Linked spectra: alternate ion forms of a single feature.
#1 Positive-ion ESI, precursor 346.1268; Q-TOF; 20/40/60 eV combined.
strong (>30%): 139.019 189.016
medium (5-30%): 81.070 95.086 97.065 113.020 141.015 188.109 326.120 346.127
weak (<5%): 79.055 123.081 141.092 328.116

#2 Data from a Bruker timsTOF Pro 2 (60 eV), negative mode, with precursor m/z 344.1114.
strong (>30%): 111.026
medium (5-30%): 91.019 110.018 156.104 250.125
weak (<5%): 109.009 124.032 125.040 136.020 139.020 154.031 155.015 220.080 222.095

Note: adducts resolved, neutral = 345.1195 from 346.1268 as [M+H]+, 345.1187 from 344.1114 as [M-H]-.
FORMULA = C16H18F3NO4
FRAGMENTS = from the [M-H]- precursor, 250.125 C14H17FNO2-, 156.104 C8H14NO2-, 136.020 C7H3FNO-, 110.018 C6H3FO-, 91.019 C6H3O-
SMILES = C1CCN(C(=O)c2ccc(F)cc2OC(F)F)CC1CCC(=O)O
